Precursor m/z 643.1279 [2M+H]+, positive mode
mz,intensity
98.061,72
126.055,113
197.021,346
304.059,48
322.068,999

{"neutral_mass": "321.0606", "formula": "C14H15N3O2S2", "fragments": "304.059 C14H14N3OS2+, 126.055 C6H8NO2+, 98.061 C5H8NO+", "rdbe": "9", "smiles": "Cc1ccc(-c2csc(NC(=O)CN3CCCC3=O)n2)s1", "instrument": "Bruker timsTOF Pro 2", "collision_energy": "40 eV", "ccs": "231.9"}
